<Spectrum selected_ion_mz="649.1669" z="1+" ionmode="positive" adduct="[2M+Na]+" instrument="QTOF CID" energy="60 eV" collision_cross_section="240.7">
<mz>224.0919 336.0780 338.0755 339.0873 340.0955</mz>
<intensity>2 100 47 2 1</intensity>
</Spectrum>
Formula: C15H17ClFNO3
Precursor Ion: C30H34Cl2F2N2NaO6+
